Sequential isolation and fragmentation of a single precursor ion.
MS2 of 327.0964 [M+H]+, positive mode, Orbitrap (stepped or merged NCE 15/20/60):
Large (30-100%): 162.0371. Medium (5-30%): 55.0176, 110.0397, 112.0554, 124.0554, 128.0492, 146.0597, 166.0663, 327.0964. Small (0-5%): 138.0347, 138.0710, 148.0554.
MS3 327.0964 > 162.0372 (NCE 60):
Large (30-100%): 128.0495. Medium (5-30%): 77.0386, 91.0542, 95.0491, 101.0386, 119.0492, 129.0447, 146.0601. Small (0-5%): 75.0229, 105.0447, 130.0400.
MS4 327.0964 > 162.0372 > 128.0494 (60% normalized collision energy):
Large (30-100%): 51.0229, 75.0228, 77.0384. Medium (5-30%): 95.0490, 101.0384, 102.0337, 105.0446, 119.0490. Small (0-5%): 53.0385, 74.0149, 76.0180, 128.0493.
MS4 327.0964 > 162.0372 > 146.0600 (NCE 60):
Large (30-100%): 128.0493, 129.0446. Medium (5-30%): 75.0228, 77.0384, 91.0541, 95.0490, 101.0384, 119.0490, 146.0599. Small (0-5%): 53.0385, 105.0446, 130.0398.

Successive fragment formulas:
C18H16FN2OS+ -(C9H8FNO)-> C9H8NS+ -(H2S)-> C9H6N+
Elemental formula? C18H15FN2OS
Structure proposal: O=C(CCSc1ccc2ccccc2n1)Nc1ccc(F)cc1
